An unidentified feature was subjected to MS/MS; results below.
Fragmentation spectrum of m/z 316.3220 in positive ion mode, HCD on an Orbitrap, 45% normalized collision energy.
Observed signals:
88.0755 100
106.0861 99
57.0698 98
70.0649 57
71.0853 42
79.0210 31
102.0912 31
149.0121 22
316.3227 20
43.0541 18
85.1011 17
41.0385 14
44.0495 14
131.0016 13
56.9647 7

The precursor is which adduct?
[M+NH4]+
What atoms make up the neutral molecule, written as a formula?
C19H38O2
Proposed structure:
CCCCCCCCCCCCCCCCCCC(=O)O
Putative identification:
Nonadecanoic acid
